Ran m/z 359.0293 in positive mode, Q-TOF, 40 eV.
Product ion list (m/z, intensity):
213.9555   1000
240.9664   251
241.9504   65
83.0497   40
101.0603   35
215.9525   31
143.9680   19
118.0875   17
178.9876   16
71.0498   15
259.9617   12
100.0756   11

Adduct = [M+H]+
Neutral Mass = 358.0213
Fragments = 241.9504 C9H5ClNOS2+, 240.9664 C9H6ClN2S2+, 213.9555 C8H5ClNS2+, 101.0603 C5H9O2+, 83.0497 C5H7O+
Formula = C14H15ClN2O3S2
Groups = amide, alcohol, thiophene, thiazole, aryl chloride
Smiles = O=C(Cc1csc(-c2ccc(Cl)s2)n1)NC1(CO)CCOC1
